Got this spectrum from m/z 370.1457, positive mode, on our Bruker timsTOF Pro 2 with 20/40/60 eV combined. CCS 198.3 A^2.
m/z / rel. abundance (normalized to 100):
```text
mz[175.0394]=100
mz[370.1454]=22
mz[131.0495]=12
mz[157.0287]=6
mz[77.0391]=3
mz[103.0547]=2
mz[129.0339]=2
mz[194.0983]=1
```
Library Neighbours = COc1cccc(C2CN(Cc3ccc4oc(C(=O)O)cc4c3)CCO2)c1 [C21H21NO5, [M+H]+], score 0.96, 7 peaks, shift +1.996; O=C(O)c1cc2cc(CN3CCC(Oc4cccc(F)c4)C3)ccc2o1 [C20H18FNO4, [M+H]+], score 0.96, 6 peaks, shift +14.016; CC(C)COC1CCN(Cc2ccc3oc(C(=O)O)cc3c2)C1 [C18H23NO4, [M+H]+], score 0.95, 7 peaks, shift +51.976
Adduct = [M+H]+
Neutral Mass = 369.1376
Formula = C21H20FNO4
Diagnostic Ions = 77.0391 = phenyl
Groups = carboxylic acid; tertiary amine; benzene ring; piperidine; furan; aryl fluoride
Smiles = c1cc2oc(C(=O)O)cc2cc1CN1CCC(Oc2ccc(F)cc2)CC1
